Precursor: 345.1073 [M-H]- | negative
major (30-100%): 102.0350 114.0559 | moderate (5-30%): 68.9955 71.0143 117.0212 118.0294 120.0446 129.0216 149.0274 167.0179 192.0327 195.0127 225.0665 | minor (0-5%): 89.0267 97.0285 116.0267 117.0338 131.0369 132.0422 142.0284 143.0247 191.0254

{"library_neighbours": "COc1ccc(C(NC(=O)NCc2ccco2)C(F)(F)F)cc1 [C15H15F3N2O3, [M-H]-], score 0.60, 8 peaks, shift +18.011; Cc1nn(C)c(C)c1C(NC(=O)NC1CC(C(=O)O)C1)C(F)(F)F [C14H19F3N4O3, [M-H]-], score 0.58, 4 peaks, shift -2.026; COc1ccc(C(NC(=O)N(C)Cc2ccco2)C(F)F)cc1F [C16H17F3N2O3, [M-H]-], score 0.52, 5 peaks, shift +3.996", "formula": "C15H17F3N2O4", "precursor_ion": "C15H16F3N2O4-", "smiles": "COc1ccc(C(NC(=O)NC2CC(C(=O)O)C2)C(F)(F)F)cc1", "instrument": "Bruker timsTOF Pro 2", "collision_energy": "60 eV", "ccs": "176.9"}
